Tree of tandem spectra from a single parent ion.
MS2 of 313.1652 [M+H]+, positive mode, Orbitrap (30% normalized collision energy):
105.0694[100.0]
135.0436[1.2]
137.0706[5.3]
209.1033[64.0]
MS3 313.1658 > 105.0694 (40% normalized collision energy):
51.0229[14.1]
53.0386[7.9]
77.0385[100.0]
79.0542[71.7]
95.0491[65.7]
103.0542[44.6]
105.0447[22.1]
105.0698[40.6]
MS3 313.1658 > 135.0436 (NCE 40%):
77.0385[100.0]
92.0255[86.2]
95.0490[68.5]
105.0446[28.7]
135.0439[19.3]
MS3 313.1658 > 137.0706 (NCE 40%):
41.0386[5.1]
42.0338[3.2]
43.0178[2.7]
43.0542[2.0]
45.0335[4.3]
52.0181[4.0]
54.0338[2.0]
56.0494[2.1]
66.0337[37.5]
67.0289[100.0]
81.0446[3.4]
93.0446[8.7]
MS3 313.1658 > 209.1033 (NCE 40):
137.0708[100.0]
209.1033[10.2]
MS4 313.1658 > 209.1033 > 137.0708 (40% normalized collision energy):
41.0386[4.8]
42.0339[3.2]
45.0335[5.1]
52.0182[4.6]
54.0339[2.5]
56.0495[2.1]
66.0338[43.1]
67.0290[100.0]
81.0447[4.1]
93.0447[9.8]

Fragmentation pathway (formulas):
C17H21N4O2+ -(C9H12N4O2)-> C8H9+
C17H21N4O2+ -(C8H8)-> C9H13N4O2+
{"formula": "C17H20N4O2", "smiles": "CC(NC(=O)c1cc(N2CCOCC2)ncn1)c1ccccc1"}
